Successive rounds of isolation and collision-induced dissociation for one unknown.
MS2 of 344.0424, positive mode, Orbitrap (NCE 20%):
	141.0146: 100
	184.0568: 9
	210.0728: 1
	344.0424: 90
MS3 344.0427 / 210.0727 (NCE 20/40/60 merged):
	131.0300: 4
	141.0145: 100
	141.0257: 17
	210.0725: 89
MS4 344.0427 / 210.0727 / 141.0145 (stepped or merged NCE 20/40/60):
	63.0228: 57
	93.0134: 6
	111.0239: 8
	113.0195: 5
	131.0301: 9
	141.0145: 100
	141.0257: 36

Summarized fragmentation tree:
C14H13ClF2N3OS+, minus C3H3ClN2S gives C11H10F2NO+, minus C4H7N gives C7H3F2O+
- Which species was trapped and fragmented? [M+H]+
- Predicted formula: C14H12ClF2N3OS
- Connectivity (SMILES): O=C(c1c(F)cccc1F)N1CCN(c2ncc(Cl)s2)CC1
